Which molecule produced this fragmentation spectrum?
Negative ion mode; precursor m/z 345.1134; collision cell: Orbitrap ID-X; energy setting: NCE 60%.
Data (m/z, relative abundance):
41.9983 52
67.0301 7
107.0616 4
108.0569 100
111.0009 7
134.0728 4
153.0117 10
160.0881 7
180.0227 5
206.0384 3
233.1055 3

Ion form [M-H]-; neutral M computed as 345.1134 + 1.0073 = 346.1207.
Accurate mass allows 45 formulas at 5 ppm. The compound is C17H19ClN4O2 (+3.0 ppm, 10 rings plus double bonds).
Which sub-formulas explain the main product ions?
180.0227 C9H7ClNO-, loss of C8H11N3O
160.0881 C9H10N3-, loss of C8H8ClNO2
153.0117 C8H6ClO-, loss of C9H12N4O
134.0728 C7H8N3-, loss of C10H10ClNO2
111.0009 C6H4Cl-, loss of C11H14N4O2
108.0569 C5H6N3-, loss of C12H12ClNO2
107.0616 C6H7N2-, loss of C11H11ClN2O2
41.9983 CNO-, loss of C16H18ClN3O; cyanate
Formula C17H19ClN4O2 - structure Cc1nccc(NC2COCCC2NC(=O)c2ccc(Cl)cc2)n1.
